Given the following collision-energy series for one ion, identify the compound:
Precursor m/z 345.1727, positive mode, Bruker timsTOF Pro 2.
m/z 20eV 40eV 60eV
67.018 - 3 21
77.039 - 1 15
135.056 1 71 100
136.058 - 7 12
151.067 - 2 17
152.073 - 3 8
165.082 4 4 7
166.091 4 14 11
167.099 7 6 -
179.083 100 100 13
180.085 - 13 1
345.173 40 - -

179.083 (C9H11N2O2+) is most intense at low collision energy but is overtaken by 135.056 (C7H7N2O+) at high collision energy.
So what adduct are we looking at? [M+H]+. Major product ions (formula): 179.083 C9H11N2O2+, 166.091 C9H11FN2+, 151.067 C8H8FN2+, 135.056 C7H7N2O+, 77.039 C6H5+. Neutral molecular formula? C18H21FN4O2. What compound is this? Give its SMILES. CC1Cc2c(C(=O)N3CCN(C)c4cc(F)ccc43)n[nH]c2C(C)O1.
